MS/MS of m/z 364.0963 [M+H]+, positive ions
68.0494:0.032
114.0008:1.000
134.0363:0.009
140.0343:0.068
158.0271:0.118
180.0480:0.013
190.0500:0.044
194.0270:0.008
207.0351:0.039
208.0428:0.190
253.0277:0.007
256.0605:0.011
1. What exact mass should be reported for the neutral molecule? 363.0889
2. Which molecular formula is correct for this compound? C16H17N3O5S
3. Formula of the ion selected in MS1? C16H18N3O5S+
4. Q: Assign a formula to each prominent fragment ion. 208.0428 C10H10NO2S+; 158.0271 C6H8NO2S+; 114.0008 C4H4NOS+
5. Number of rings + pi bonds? 10
6. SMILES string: C(N)(C(=O)NC1C(=O)N2C(C(=O)O)=C(C)CSC12)c1ccc(O)cc1
7. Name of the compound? cefadroxil
8. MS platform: Orbitrap ID-X
9. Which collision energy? NCE 20%
